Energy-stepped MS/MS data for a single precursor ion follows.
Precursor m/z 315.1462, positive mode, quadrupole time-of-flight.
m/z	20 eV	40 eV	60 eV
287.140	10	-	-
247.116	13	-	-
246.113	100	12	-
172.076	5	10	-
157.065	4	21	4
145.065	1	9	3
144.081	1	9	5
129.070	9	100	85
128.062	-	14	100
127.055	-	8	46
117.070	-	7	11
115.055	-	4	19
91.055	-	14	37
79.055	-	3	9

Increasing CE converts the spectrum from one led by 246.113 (C14H16NO3+) to one led by 128.062 (C10H8+).
Q: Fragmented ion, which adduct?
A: [M+H]+
Q: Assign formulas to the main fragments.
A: 246.113 C14H16NO3+, 157.065 C11H9O+, 129.070 C10H9+, 128.062 C10H8+, 127.055 C10H7+, 117.070 C9H9+, 115.055 C9H7+, 91.055 C7H7+
Q: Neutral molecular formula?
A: C16H18N4O3
Q: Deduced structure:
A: O=C(O)C1CN(C(=O)CCn2ccnn2)CC1c1ccccc1
